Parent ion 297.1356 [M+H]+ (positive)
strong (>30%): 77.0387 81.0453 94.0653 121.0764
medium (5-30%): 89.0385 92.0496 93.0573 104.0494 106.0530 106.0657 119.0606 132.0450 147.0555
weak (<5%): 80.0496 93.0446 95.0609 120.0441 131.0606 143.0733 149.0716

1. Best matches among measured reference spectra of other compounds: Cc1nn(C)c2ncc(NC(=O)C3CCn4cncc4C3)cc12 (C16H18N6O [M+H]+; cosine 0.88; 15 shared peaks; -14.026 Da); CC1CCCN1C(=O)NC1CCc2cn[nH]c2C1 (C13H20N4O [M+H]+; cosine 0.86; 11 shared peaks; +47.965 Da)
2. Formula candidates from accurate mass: C16H16N4O2 (+3.4 ppm), C15H20O6 (+7.9 ppm), C13H20N4O2S (-8.0 ppm), C9H13FN10O (+8.6 ppm), C14H26Cl2O2 (-9.0 ppm); 29 CHNOPSFCl formulas within 10 ppm
3. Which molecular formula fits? C16H16N4O2
4. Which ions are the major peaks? 121.0764 C7H9N2+, 104.0494 C7H6N+, 94.0653 C6H8N+, 81.0453 C4H5N2+, 77.0387 C6H5+
5. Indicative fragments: 77.0387 = phenyl
6. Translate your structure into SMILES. O=C1NCc2ccc(NC(=O)C3CCn4cncc4C3)cc21
7. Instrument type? Bruker timsTOF Pro 2
8. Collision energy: 60 eV
9. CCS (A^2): 178.7
